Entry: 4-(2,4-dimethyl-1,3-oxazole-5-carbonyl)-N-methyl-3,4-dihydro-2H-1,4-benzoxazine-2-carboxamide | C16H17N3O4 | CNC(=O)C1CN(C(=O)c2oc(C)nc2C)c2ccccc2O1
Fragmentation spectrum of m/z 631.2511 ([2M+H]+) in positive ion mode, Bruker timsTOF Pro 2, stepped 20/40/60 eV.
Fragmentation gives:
316.1295: 100; 124.0396: 27; 96.0450: 10; 134.0610: 9; 191.0822: 7; 219.0776: 4
